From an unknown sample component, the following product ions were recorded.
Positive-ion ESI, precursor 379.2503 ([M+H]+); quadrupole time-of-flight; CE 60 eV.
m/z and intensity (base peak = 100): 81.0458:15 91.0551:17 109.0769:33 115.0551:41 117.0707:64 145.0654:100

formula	C23H30N4O
groups	amide, secondary amine, benzene ring, piperidine, imidazole
smiles	CCn1ccnc1CN(C(=O)c1ccc2c(c1)CCC2)C1CC12CCNCC2
